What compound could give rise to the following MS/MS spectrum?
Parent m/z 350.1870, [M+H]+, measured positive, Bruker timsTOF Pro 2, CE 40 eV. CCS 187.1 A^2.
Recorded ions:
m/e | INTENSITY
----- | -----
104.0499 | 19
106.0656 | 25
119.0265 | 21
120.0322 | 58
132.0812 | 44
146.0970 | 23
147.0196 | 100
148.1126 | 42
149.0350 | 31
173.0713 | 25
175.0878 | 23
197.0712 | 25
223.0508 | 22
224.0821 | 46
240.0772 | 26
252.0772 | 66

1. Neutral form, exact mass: 349.1790
2. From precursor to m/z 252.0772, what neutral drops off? C7H14
3. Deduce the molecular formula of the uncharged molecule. C21H23N3O2
4. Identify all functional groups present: amide, benzene ring, pyridine
5. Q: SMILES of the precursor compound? CC1CC1N(C(=O)c1cnc2onc(C(C)(C)C)c2c1)c1ccccc1
